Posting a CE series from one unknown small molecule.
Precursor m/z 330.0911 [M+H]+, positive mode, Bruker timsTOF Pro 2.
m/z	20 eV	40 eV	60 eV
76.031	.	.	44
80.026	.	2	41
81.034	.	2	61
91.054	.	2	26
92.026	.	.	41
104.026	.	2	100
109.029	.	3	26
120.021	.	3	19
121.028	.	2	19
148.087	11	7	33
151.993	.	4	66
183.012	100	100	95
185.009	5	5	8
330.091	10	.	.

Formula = C16H15N3O3S
Smiles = Cc1cccc2[nH]c(NC(=O)c3ccccc3S(C)(=O)=O)nc12
